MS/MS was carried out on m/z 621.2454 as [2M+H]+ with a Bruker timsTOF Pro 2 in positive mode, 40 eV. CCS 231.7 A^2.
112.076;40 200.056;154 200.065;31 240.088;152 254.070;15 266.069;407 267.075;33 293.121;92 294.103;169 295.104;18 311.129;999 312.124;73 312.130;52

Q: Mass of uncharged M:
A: 310.1197
Q: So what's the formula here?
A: C14H19ClN4O2
Q: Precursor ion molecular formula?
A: C28H39Cl2N8O4+
Q: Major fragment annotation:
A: 266.069 C12H13ClN3O2+; 112.076 C6H10NO+
Q: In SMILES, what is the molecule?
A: CC1NC(=O)CCC1Nc1ncc(C(=O)N(C)C)cc1Cl
